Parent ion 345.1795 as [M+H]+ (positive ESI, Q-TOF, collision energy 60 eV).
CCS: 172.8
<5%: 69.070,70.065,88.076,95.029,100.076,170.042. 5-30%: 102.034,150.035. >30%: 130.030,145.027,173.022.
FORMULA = C17H23F3N2O2
SMILES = CC(C)C(CNC(=O)c1ccccc1C(F)(F)F)N1CCOCC1
